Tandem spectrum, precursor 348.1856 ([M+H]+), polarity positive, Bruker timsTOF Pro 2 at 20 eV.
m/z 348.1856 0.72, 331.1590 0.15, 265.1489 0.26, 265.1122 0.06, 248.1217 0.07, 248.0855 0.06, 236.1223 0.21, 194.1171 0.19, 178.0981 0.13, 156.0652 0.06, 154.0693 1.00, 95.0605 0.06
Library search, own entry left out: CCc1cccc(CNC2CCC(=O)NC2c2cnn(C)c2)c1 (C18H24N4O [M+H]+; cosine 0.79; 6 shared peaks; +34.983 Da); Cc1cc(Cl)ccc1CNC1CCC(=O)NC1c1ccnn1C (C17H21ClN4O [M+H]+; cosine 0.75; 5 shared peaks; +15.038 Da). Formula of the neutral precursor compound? C17H25N5OS. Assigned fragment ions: 236.1223 C12H18N3S+; 194.1171 C9H14N4O+; 154.0693 C8H12NS+. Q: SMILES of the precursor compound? Cn1cc(C2NC(=O)CCC2NCc2cnc(C(C)(C)C)s2)cn1.
